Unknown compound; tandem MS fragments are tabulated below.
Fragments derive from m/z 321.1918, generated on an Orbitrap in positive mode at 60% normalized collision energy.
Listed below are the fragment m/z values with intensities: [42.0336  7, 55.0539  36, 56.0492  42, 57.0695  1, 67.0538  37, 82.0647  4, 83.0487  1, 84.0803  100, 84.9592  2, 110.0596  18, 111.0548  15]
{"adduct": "[M+H]+", "diagnostic_ions": "84.0803 = tetrahydropyridinium (piperidine type)", "formula": "C16H24N4O3", "rdbe": "7", "smiles": "C1CCOC1CNC(=O)N1CCC(Oc2ncc(C)cn2)CC1"}
